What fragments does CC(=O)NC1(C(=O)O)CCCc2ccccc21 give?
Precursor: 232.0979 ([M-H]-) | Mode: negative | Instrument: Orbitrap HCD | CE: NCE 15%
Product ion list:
strong (>30%): 186.0921 188.1077
medium (5-30%): 41.9981 58.0294
